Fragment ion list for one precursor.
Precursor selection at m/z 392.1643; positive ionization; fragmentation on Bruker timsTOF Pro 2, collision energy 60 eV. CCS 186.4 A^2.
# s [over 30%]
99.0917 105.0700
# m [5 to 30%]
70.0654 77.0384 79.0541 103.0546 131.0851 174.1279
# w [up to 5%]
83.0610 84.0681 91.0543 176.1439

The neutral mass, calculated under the [M+H]+ assumption, is 392.1643 - 1.0073 = 391.1570 Da.
formula_candidates=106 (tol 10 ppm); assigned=C19H25N3O4S; error=+1.1 ppm; rdbe=9
Key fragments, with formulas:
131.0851 C10H11+, loss of C9H15N3O4S
105.0700 C8H9+, loss of C11H17N3O4S
103.0546 C8H7+, loss of C11H19N3O4S
99.0917 C5H11N2+, loss of C14H15NO4S
79.0541 C6H7+, loss of C13H19N3O4S
77.0384 C6H5+, loss of C13H21N3O4S; phenyl
70.0654 C4H8N+, loss of C15H18N2O4S
Fragment-to-structure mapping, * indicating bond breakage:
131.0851 *CCCc1ccccc1C
105.0700 *Cc1ccccc1C
103.0546 *Cc1ccccc1C
99.0917 *CN1CCN(*)CC1
Identification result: 5-({4-[3-(2-methylphenyl)propyl]piperazin-1-yl}sulfonyl)furan-2-carboxamide (C19H25N3O4S) with SMILES Cc1ccccc1CCCN1CCN(S(=O)(=O)c2ccc(C(N)=O)o2)CC1.
